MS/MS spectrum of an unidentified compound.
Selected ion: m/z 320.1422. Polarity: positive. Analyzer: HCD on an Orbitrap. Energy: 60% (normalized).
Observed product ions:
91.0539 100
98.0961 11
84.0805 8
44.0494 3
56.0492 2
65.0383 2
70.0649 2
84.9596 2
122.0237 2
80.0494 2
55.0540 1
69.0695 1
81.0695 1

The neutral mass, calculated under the [M+H]+ assumption, is 320.1422 - 1.0073 = 319.1349 Da.
Formula: C16H21N3O2S, -1.6 ppm, RDBE 8 (one of 22 candidates at 5 ppm).
MS2 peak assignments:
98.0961 C6H12N+, loss of C10H10N2O2S
91.0539 C7H7+, loss of C9H15N3O2S; benzyl/tropylium
84.0805 C5H10N+, loss of C11H12N2O2S; tetrahydropyridinium (piperidine type)
44.0494 C2H6N+, loss of C14H16N2O2S
Substructures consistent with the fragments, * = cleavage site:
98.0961 *N1CCCC(C)C1
91.0539 *Cc1ccccc1
84.0805 *C1CCCN(*)C1
The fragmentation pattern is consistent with CC1CCCN(S(=O)(=O)c2cnn(Cc3ccccc3)c2)C1, formula C16H21N3O2S.
